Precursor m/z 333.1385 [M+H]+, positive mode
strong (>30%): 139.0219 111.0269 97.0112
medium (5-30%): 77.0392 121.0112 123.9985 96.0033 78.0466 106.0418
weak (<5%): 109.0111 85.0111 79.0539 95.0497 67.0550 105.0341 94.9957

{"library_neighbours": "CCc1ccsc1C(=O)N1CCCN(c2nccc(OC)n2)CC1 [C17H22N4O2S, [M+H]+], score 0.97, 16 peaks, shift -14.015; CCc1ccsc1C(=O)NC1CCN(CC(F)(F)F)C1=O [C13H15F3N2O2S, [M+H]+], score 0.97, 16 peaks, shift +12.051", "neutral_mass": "332.1307", "formula": "C16H20N4O2S", "groups": "amide; methoxy; piperazine; thiophene; pyrimidine", "smiles": "CCc1ccsc1C(=O)N1CCN(c2nccc(OC)n2)CC1", "instrument": "Bruker timsTOF Pro 2", "collision_energy": "60 eV", "ccs": "173.1"}
